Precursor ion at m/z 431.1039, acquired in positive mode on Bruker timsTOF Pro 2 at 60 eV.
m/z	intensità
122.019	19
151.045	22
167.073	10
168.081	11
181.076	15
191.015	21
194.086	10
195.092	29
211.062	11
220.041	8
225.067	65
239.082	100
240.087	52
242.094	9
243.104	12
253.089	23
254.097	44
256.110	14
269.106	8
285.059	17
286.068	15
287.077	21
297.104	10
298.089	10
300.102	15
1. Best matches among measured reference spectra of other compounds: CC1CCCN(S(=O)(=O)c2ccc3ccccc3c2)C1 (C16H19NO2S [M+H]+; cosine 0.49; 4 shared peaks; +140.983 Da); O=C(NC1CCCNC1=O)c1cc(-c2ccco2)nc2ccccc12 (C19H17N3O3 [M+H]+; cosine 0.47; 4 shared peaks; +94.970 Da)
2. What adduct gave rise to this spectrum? [M+H]+
3. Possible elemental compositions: C22H17F3N2O2S (+0.8 ppm), C26H19ClO4 (-1.3 ppm), C13H26ClF3N2O4S2 (-1.9 ppm), C10H18ClF2N10O3P (+2.0 ppm), C22H20F2N2OS2 (-4.4 ppm); 302 CHNOPSFCl formulas within 10 ppm
4. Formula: C22H17F3N2O2S
5. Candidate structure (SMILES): C(F)(F)(F)Sc1ccc(C=C2CN(C)Cc3c2nc2ccccc2c3C(=O)O)cc1
